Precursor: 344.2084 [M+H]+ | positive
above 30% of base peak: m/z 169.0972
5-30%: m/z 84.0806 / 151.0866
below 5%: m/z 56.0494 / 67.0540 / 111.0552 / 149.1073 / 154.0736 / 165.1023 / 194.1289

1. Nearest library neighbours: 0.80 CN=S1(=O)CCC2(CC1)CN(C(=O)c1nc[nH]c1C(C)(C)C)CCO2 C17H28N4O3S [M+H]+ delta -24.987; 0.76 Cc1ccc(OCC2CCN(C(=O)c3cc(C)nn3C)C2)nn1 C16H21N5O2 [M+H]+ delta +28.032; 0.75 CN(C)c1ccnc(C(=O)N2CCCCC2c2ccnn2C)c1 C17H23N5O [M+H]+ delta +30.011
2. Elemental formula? C18H25N5O2
3. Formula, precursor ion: C18H26N5O2+
4. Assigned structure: Cc1ccc(OCC2CCN(C(=O)c3cc(C(C)(C)C)[nH]n3)C2)nn1
5. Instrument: Orbitrap ID-X
6. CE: NCE 60%
